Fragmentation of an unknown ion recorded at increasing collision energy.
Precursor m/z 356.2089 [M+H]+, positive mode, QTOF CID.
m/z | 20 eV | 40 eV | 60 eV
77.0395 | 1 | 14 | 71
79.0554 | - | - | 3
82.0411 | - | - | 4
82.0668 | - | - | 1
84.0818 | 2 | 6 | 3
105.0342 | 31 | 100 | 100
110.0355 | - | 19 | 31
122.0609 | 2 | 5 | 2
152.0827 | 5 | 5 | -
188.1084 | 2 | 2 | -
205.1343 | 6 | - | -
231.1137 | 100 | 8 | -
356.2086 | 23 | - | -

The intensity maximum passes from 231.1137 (C13H15N2O2+) at low energy to 105.0342 (C7H5O+) at high energy.
1. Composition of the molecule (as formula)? C19H25N5O2
2. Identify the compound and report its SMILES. CC(C)n1cc(NC(=O)N2CCC(NC(=O)c3ccccc3)CC2)cn1
3. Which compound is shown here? 4-benzamido-N-[1-(propan-2-yl)-1H-pyrazol-4-yl]piperidine-1-carboxamide
